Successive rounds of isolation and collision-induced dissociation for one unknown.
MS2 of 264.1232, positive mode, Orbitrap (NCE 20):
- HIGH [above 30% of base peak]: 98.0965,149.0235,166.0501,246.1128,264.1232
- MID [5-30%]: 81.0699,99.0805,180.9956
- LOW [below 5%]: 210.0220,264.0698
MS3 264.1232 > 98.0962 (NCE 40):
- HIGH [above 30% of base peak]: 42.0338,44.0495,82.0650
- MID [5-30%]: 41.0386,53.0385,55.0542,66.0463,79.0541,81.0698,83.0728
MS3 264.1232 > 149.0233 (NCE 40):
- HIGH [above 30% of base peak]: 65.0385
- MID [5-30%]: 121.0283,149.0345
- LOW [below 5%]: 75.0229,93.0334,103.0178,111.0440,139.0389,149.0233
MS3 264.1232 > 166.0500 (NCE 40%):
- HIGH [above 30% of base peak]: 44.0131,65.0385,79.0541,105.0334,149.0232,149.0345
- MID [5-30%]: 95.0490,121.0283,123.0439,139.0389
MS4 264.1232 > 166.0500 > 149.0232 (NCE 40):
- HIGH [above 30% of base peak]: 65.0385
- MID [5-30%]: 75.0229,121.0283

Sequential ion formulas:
C14H18NO4+ -(C8H6O4)-> C6H12N+
C14H18NO4+ -(C6H13NO)-> C8H5O3+
C14H18NO4+ -(C6H10O)-> C8H8NO3+ -(H3N)-> C8H5O3+
{"adduct": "[M+H]+", "formula": "C14H17NO4", "smiles": "CC1(C)OCCC1NC(=O)c1ccc(C(=O)O)cc1"}
